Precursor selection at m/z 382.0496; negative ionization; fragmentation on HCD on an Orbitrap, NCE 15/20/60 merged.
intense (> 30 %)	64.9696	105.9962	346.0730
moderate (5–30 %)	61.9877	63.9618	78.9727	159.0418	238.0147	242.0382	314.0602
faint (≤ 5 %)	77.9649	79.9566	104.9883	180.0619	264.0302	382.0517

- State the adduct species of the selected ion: [M+Cl]-
- Formula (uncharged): C15H16F3NO3S
- Putative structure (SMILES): N(C(C)Cc1ccco1)S(=O)(=O)Cc1ccc(C(F)(F)F)cc1
